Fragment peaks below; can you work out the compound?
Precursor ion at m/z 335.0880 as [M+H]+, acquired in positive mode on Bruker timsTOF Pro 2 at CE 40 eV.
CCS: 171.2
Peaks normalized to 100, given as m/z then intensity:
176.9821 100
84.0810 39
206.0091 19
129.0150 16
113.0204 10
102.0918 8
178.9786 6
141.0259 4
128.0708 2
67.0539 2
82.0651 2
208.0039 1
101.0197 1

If [M+H]+ is correct, the neutral compound is 335.0880 - 1.0073 = 334.0807 Da.
Of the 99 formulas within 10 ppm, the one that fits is C13H16F2N2O4S (+2.5 ppm, RDBE 6).
Annotated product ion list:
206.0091 C7H6F2NO2S+, loss of C6H11NO2
176.9821 C6H3F2O2S+, loss of C7H14N2O2
113.0204 C6H3F2+, loss of C7H14N2O4S
102.0918 C5H12NO+, loss of C8H5F2NO3S
84.0810 C5H10N+, loss of C8H7F2NO4S; tetrahydropyridinium (piperidine type)
Taken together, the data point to O=C(CNS(=O)(=O)c1c(F)cccc1F)N1CCC(O)CC1 (C13H16F2N2O4S).
